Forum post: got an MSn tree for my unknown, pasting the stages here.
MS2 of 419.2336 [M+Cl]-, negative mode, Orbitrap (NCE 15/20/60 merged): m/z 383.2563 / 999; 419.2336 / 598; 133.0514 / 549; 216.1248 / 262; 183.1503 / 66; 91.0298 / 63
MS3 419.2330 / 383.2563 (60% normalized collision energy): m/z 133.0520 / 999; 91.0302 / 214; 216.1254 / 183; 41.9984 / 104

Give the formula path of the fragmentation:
C21H32ClN6O-, minus ClH gives C21H31N6O-
1. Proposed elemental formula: C21H32N6O
2. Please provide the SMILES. C(C)(C)CN1CCCC(C(=O)NCC(Nc2ncnn3cccc23)C2CC2)C1
3. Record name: N-[2-cyclopropyl-2-({pyrrolo[2,1-f][1,2,4]triazin-4-yl}amino)ethyl]-1-(2-methylpropyl)piperidine-3-carboxamide
